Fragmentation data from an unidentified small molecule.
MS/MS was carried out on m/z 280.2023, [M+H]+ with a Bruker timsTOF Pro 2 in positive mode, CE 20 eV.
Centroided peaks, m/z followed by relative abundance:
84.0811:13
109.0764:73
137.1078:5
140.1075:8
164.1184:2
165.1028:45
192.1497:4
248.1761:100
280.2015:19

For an [M+H]+ ion, the uncharged species has mass 280.2023 - 1.0073 = 279.1950 Da.
Only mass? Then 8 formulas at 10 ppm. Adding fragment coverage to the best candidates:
C8H25N9S -1.2 ppm, 5%
C15H25N3O2 +1.2 ppm, 97%
C8H22FN9O +6.8 ppm, 29%
Selected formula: C15H25N3O2 (error +1.2 ppm, RDBE 5).
Which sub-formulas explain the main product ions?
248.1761 C14H22N3O+, loss of methanol (CH4O)
192.1497 C11H18N3+, loss of C4H8O2
165.1028 C9H13N2O+, loss of C6H13NO
140.1075 C8H14NO+, loss of C7H12N2O
137.1078 C8H13N2+, loss of C7H13NO2
109.0764 C6H9N2+, loss of C9H17NO2
84.0811 C5H10N+, loss of C10H16N2O2
Fragment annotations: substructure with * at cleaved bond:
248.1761 *C1(CNC(=O)C(C)Cc2c(C)n[nH]c2C)CCC1
165.1028 *C(=O)C(C)Cc1c(C)n[nH]c1C
140.1075 *C(C)C(=O)NCC1(*)CCC1
137.1078 *C(C)Cc1c(C)n[nH]c1C
It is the C15H25N3O2 compound drawn as C(c1c(C)n[nH]c1C)C(C)C(=O)NCC1(OC)CCC1.
